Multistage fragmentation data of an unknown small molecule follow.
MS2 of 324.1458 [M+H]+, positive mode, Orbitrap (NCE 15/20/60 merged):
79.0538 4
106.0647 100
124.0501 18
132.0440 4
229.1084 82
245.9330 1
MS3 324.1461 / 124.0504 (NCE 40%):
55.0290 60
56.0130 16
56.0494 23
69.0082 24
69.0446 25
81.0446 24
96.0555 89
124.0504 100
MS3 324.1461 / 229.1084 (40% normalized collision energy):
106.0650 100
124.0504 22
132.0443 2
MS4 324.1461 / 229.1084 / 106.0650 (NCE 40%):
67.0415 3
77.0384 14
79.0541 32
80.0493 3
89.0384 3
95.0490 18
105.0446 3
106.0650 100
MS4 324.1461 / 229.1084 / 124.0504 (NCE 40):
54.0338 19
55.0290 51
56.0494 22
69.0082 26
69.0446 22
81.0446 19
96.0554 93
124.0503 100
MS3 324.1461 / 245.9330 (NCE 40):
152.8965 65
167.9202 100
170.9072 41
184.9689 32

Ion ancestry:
C17H18N5O2+, minus C12H12N2O gives C5H6N3O+
C17H18N5O2+, minus C5H5NO gives C12H13N4O+, minus C5H5N3O gives C7H8N+
C17H18N5O2+, minus C5H5NO gives C12H13N4O+, minus C7H7N gives C5H6N3O+
Formula: C17H17N5O2
Smiles: Cc1cn[nH]c1NC(=O)Nc1ccc(Cn2ccccc2=O)cc1
